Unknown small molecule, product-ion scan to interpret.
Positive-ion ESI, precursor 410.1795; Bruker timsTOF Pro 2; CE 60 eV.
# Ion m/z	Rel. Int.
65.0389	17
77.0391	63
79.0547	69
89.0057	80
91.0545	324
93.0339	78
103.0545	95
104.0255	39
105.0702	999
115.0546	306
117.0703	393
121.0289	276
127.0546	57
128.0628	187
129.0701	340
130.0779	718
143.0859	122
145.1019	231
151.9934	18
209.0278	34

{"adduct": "[M+H]+", "formula": "C24H27NO3S", "groups": "amide, sulfone, benzene ring", "smiles": "Cc1ccccc1C1CC(N(C(=O)c2ccc(S(=O)(=O)C3CC3)cc2)C2CC2)C1", "name": "4-(cyclopropanesulfonyl)-N-cyclopropyl-N-[3-(2-methylphenyl)cyclobutyl]benzamide"}
